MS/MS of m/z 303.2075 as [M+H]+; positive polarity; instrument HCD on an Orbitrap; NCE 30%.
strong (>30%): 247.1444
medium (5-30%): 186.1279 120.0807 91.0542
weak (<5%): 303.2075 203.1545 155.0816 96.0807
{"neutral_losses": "C4H8 (butene) to 247.1444; C5H8O2 (C5H8O2 (Boc group as isobutene + CO2)) to 203.1545", "formula": "C18H26N2O2", "smiles": "c1ccc(CN2CC(NC(=O)OC(C)(C)C)C3(CC3)C2)cc1"}
